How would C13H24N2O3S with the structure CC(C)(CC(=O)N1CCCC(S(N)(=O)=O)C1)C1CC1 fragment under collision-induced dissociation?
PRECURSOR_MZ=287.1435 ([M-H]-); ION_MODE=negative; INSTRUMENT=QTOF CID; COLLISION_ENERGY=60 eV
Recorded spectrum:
78.973 (100, HNO2S-), 79.981 (69, H2NO2S-), 61.971 (35, NOS-), 63.962 (34, O2S-)
